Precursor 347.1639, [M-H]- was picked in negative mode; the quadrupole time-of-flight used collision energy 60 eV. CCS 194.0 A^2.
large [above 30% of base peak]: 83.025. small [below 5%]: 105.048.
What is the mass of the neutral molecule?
348.1710
Molecular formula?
C16H21FN6O2
Elemental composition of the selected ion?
C16H20FN6O2-
Name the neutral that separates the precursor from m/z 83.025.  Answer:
C13H17FN4O
Inferred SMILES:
Cc1nc(CN2CC(F)CC2CNC(=O)c2n[nH]c3c2CCC3)no1
